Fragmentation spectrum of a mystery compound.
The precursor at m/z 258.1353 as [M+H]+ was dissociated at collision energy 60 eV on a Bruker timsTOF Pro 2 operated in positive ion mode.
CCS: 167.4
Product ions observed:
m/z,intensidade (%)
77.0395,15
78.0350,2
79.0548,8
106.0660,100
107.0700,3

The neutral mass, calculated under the [M+H]+ assumption, is 258.1353 - 1.0073 = 257.1280 Da.
Elemental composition C13H15N5O (+1.4 ppm, RDBE 9), picked from 12 formulas within 10 ppm.
Major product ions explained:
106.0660 C7H8N+, loss of C6H8N4O
79.0548 C6H7+, loss of C7H9N5O
77.0395 C6H5+, loss of C7H11N5O; phenyl
Structural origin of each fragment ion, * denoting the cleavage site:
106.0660 *Cc1ccc(N*)cc1
79.0548 *c1ccc(*)cc1
77.0395 *c1ccc(*)cc1
With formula C13H15N5O, the structure that explains the spectrum is O=C(Nc1ccc(Cc2nnn[nH]2)cc1)C1CCC1.
